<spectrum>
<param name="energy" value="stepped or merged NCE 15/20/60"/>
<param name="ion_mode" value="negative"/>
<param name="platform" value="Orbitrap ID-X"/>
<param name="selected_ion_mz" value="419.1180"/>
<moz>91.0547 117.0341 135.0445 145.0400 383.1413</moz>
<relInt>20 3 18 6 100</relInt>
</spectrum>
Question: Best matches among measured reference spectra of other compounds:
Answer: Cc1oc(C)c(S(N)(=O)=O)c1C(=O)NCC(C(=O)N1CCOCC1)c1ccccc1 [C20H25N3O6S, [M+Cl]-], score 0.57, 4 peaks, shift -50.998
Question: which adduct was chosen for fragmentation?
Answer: [M+Cl]-
Question: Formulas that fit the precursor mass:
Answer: C12H23F2N6O4P (-0.1 ppm), C21H21FN2O4 (+0.2 ppm), C18H26Cl2N4O (+0.6 ppm), C18H22F2N2O5 (-2.8 ppm), C10H23F3N4O8 (+4.7 ppm); 60 CHNOPSFCl formulas within 5 ppm
Question: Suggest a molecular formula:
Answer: C21H21FN2O4
Question: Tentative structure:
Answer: O=C(Cc1cccc(C(=O)O)c1)NC1CCN(C(=O)c2ccccc2F)CC1
